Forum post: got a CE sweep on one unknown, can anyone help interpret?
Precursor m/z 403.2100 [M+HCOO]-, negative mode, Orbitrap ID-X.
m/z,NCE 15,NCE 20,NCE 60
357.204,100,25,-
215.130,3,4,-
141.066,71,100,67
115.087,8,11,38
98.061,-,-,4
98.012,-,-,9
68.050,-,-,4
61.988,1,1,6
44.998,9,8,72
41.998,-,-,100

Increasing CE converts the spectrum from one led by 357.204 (C18H25N6O2-) to one led by 41.998 (CNO-).
fragments: 357.204 C18H25N6O2-, 141.066 C6H9N2O2-, 115.087 C5H11N2O-, 41.998 CNO-
formula: C18H26N6O2
smiles: CCCc1c(NC(=O)NC(CCC)C(N)=O)cnn1-c1cc(C)ccn1
